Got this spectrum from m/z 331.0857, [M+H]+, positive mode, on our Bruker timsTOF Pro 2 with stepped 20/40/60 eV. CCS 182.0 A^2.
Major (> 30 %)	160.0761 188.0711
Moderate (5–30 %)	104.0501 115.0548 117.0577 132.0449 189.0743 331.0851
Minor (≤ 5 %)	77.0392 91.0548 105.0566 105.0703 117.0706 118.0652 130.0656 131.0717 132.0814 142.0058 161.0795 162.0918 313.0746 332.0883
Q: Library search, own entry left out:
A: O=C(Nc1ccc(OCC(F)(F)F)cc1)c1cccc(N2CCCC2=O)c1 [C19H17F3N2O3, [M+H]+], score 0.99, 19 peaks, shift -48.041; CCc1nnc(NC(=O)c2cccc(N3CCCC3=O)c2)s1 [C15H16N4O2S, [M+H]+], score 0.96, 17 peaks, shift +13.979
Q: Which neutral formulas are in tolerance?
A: C13H16FN2O5P (+1.0 ppm), C12H18ClF3N2OS (+1.1 ppm), C10H15ClN8OS (+1.9 ppm), C17H15ClN2O3 (+3.9 ppm), C13H11FN8S (-8.2 ppm); 82 CHNOPSFCl formulas within 10 ppm
Q: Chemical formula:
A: C17H15ClN2O3
Q: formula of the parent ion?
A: C17H16ClN2O3+
Q: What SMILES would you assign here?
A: O=C(Nc1ccc(O)c(Cl)c1)c1cccc(N2CCCC2=O)c1
